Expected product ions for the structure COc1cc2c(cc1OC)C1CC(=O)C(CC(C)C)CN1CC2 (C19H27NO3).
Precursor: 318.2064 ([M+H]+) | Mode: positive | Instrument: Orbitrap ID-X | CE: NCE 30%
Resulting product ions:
220.1332(1.00) [C13H18NO2+]
318.2064(0.54) [C19H28NO3+]
165.0910(0.43) [C10H13O2+]
191.1066(0.22) [C12H15O2+]
276.1957(0.09) [C17H26NO2+]
219.1016(0.08) [C13H15O3+]
192.1019(0.05) [C11H14NO2+]
203.1067(0.04) [C13H15O2+]
